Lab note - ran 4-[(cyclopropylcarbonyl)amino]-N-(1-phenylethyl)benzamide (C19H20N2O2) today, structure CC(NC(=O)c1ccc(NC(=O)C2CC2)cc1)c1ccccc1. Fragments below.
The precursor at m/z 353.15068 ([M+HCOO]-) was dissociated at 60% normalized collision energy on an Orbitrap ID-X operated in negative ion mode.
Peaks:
92.04994; I=100 C6H6N- | 44.99768; I=92 | 160.07596; I=76 C10H10NO- | 307.14438; I=71 C19H19N2O2- | 159.06819; I=67 C10H9NO- | 239.11813; I=54 C15H15N2O- | 122.02413; I=37 | 134.04778; I=30 C7H6N2O-
